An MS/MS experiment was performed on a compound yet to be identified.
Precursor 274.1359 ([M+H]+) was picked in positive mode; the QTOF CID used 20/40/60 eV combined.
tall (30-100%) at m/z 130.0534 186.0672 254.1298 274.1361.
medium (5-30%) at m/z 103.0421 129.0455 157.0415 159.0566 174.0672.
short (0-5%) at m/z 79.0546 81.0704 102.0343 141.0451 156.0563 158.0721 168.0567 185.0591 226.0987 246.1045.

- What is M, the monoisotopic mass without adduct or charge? 273.1277
- Assign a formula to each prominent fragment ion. 254.1298 C15H16N3O+, 186.0672 C10H8N3O+, 174.0672 C9H8N3O+
- From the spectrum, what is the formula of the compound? C15H16FN3O
- Candidate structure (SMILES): O=C(NCCC1(F)CCC1)c1ccnc2ccncc12
